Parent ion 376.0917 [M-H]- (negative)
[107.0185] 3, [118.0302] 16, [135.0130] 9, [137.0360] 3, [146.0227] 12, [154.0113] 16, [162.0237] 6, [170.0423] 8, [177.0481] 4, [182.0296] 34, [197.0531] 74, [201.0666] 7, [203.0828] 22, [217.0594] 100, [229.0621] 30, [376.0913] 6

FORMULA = C18H14F3N3O3
FRAGMENTS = 217.0594 C9H8F3N2O-; 197.0531 C9H7F2N2O-; 182.0296 C8H4F2N2O-
SMILES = CN(CC(=O)Nc1ccc(F)c(F)c1F)C(=O)Cc1noc2ccccc12
INSTRUMENT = Bruker timsTOF Pro 2
COLLISION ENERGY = 20/40/60 eV combined
CCS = 182.4
